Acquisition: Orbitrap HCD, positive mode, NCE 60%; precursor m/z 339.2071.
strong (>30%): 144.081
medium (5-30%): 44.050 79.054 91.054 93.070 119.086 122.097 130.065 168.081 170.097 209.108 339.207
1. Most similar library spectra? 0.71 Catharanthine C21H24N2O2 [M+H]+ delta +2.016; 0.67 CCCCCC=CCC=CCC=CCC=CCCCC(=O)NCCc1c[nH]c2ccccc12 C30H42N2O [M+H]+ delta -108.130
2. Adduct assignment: [M+H]+
3. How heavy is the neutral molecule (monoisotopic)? 338.1994
4. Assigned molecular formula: C21H26N2O2
5. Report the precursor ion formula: C21H27N2O2+
6. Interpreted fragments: 209.108 C14H13N2+; 170.097 C12H12N+; 144.081 C10H10N+; 130.065 C9H8N+; 122.097 C8H12N+; 119.086 C9H11+; 93.070 C7H9+; 44.050 C2H6N+
7. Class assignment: Alkaloids and derivatives > Ibogan-type alkaloids
8. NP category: Alkaloids > Tryptophan alkaloids > Iboga type
9. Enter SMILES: CCC1CC2CN3CCc4c([nH]c5ccccc45)C(C(=O)OC)(C2)C13
10. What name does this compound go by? Coronaridine
